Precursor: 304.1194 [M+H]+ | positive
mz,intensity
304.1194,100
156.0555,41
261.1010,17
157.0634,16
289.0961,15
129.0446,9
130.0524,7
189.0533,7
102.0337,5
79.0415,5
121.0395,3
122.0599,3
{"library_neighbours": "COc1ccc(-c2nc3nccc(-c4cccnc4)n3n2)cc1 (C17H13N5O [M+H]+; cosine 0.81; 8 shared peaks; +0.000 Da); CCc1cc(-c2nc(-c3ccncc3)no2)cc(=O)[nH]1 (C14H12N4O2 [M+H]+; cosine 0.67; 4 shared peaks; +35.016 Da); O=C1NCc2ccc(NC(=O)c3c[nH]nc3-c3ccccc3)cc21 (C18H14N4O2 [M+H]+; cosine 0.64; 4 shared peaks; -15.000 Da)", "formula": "C17H13N5O", "smiles": "COc1ccc(-c2nc3nccc(-c4ccncc4)n3n2)cc1", "instrument": "Orbitrap ID-X, MSn scans merged into one pseudo-MS2", "collision_energy": "merged NCE 20/40/60"}
